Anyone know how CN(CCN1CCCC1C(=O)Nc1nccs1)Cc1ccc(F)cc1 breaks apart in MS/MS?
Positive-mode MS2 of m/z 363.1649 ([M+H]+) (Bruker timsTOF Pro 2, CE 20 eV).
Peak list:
109.0446:4[C7H6F+] 124.0758:3[C7H10NO+] 166.1032:58[C10H13FN+] 224.0856:23[C10H14N3OS+] 235.1606:22[C14H20FN2+] 263.1558:2[C15H20FN2O+] 363.1656:100[C18H24FN4OS+]
Collision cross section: 182.3
